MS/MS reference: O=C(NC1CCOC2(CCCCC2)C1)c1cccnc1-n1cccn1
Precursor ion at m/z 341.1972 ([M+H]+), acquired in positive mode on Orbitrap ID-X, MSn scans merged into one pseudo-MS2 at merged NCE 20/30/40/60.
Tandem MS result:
(63.0229,33) C5H3+
(64.0182,14) C4H2N+
(67.0541,4) C5H7+
(78.0338,3) C5H4N+
(89.0386,9)
(90.0338,30) C6H4N+
(93.0698,3) C7H9+
(96.0443,3) C5H6NO+
(116.0495,8)
(117.0447,58) C7H5N2+
(134.0600,3) C8H8NO+
(135.0553,23) C7H7N2O+
(135.1167,8) C10H15+
(144.0556,6) C8H6N3+
(145.0396,6) C8H5N2O+
(172.0506,100) C9H6N3O+
